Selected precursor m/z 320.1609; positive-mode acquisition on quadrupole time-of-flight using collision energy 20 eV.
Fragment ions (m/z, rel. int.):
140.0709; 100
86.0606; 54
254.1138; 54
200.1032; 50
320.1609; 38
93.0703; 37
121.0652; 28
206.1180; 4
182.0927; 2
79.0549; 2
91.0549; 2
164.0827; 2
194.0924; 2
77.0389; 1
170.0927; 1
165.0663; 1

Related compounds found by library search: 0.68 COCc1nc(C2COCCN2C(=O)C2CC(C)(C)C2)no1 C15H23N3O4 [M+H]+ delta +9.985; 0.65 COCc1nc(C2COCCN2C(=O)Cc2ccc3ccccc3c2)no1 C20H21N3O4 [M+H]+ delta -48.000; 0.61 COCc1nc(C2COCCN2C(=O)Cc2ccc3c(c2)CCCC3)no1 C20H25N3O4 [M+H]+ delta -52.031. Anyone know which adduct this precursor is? [M+H]+. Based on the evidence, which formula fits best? C16H21N3O4. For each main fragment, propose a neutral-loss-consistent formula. 254.1138 C11H16N3O4+; 206.1180 C12H16NO2+; 200.1032 C8H14N3O3+; 140.0709 C7H10NO2+; 121.0652 C8H9O+; 93.0703 C7H9+; 86.0606 C4H8NO+. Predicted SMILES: COCc1nc(C2COCCN2C(=O)C2CC3C=CC2C3)no1.
